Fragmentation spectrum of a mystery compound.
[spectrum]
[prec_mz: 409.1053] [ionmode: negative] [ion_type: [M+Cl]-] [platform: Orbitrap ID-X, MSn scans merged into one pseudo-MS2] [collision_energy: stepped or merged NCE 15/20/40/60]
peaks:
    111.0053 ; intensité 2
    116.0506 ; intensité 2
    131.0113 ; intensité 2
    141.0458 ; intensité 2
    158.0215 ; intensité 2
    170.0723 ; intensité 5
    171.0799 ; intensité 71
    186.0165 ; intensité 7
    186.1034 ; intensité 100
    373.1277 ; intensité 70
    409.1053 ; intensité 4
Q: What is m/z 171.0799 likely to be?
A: C10H9N3-
Q: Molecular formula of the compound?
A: C19H17F3N4O
Q: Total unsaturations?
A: 12
Q: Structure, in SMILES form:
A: Cc1nn(C)c(NC(=O)NCc2cc(F)c(F)c(F)c2)c1-c1ccccc1
Q: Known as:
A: 3-(1,3-dimethyl-4-phenyl-1H-pyrazol-5-yl)-1-[(3,4,5-trifluorophenyl)methyl]urea
